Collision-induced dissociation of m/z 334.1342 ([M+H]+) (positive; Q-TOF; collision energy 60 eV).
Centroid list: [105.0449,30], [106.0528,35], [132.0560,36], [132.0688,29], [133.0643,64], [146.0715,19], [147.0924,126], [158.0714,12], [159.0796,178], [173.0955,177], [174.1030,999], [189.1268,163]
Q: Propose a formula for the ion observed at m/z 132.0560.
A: C7H6N3+
Q: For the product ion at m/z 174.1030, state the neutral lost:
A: C5H8N2O2S
Q: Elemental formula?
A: C15H19N5O2S
Q: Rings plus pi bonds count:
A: 9
Q: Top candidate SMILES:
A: Cn1cc(S(=O)(=O)Nc2ccc3[nH]c(C(C)(C)C)nc3c2)cn1
